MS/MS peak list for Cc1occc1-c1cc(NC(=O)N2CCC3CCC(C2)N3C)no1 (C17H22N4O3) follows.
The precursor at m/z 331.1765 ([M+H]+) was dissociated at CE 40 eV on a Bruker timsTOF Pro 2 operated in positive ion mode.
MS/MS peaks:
141.1391|1.00 (C8H17N2+); 191.0457|0.24 (C9H7N2O3+)
113.1080|0.15 (C6H13N2+); 135.0558|0.08 (C7H7N2O+)
98.0973|0.07 (C6H12N+); 167.1185|0.06 (C9H15N2O+)
120.0447|0.05 (C7H6NO+); 96.0815|0.04 (C6H10N+)
112.1125|0.03 (C7H14N+); 163.0511|0.03 (C8H7N2O2+)
CCS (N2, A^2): 177.6
